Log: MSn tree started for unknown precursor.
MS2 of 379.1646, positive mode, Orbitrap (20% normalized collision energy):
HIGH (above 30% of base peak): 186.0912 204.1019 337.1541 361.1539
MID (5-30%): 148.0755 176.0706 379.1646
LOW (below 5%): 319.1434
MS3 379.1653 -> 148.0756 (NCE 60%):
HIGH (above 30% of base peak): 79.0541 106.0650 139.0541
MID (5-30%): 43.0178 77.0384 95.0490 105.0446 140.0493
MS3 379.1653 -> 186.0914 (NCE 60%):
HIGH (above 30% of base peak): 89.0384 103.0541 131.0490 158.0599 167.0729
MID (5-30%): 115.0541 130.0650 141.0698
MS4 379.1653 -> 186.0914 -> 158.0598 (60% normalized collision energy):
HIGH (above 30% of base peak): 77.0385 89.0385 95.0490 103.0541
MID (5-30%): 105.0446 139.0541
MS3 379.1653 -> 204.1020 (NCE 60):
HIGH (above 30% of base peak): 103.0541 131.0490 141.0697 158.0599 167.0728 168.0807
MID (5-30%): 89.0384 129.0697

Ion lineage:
C22H23N2O4+ -(C13H13NO3)-> C9H10NO+
C22H23N2O4+ -(C10H11NO3)-> C12H12NO+ -(C2H4)-> C10H8NO+
C22H23N2O4+ -(C10H9NO2)-> C12H14NO2+
{"adduct": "[M+H]+", "formula": "C22H22N2O4", "smiles": "CC(=O)Nc1ccc(CC(=O)N2CCCC3(C2)OC(=O)c2ccccc23)cc1"}
